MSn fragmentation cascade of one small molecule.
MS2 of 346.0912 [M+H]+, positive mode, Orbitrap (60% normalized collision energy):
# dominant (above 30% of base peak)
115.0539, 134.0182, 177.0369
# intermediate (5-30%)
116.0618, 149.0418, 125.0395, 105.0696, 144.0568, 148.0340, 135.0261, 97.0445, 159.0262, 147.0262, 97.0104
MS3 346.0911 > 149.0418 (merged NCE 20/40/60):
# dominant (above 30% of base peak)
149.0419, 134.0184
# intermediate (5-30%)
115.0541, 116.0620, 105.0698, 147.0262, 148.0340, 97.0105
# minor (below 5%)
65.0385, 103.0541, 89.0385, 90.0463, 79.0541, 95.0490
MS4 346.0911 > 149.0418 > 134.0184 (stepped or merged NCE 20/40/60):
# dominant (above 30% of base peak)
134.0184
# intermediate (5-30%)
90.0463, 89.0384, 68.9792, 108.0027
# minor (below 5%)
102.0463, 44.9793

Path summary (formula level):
C18H17FNO3S+ -(C9H8FNO3)-> C9H9S+ -(CH3)-> C8H6S+
- Empirical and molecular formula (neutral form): C18H16FNO3S
- Structure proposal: C(=O)(COc1ccccc1F)NCCc1ccc(-c2ccoc2)s1
